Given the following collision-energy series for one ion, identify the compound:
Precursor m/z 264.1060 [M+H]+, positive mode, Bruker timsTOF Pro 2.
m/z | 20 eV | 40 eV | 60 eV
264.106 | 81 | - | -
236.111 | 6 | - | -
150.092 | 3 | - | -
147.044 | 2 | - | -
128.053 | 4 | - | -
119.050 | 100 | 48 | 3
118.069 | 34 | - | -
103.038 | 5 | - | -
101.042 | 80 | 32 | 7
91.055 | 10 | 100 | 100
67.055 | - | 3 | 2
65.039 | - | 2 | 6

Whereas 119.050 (C8H7O+) is the most intense fragment under gentle conditions, 91.055 (C7H7+) prevails under harsh ones.
1. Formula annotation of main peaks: 119.050 C8H7O+; 118.069 C5H12NS+; 101.042 C5H9S+; 91.055 C7H7+
2. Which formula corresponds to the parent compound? C14H17NO2S
3. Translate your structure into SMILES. O=C(NCC1CCSC1)C1Cc2ccccc2O1
